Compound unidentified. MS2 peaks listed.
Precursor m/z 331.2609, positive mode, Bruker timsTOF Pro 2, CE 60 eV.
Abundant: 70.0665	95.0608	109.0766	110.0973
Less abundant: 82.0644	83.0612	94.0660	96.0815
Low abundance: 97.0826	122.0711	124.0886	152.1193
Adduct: [M+H]+
Precursor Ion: C18H31N6+
Fragments: 110.0973 C7H12N+, 109.0766 C6H9N2+, 96.0815 C6H10N+, 95.0608 C5H7N2+, 94.0660 C6H8N+, 83.0612 C4H7N2+, 82.0644 C5H8N+, 70.0665 C4H8N+
Formula: C18H30N6
Rdbe: 7
Smiles: n1(CCN(C)CC2CCCN(C)C2c2ccnn2C)cc(C)cn1
